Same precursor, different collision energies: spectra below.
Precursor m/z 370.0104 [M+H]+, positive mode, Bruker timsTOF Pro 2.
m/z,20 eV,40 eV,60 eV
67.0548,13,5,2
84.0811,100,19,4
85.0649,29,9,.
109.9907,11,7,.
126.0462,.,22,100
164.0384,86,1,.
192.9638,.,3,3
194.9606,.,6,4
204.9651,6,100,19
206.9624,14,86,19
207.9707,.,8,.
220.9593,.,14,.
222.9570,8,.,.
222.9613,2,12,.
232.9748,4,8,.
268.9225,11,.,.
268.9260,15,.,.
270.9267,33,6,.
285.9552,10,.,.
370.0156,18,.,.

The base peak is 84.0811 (C5H10N+) when the collision energy is low and 126.0462 (C10H6+) when it is high.
{"fragments": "268.9260 C10H6BrO2S+; 204.9651 C10H6Br+; 164.0384 C5H10NO3S+; 126.0462 C10H6+; 85.0649 C5H9O+; 84.0811 C5H10N+; 67.0548 C5H7+", "formula": "C15H16BrNO3S", "smiles": "O=S(=O)(NCC1CCCO1)c1ccc(Br)c2ccccc12"}
